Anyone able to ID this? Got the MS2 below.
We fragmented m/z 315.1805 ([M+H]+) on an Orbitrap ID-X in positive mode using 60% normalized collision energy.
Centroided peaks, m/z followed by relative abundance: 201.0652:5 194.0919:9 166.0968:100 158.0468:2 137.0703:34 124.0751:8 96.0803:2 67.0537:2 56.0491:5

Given [M+H]+, one obtains M = 315.1805 - 1.0073 = 314.1732 Da.
Only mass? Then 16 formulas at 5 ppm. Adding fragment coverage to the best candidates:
C10H19FN10O +1.6 ppm, 91%
C17H22N4O2 -3.3 ppm, 100%
C8H24FN8O2P -3.7 ppm, 14%
Chosen: C17H22N4O2. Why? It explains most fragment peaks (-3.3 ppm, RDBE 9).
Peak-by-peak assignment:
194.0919 C9H12N3O2+, loss of C8H11N
166.0968 C8H12N3O+, loss of C9H11NO
137.0703 C7H9N2O+, loss of C10H14N2O
The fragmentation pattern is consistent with c1(CC)nc(N)n(CC(=O)Nc2cccc(C)c2C)c(=O)c1C, formula C17H22N4O2.
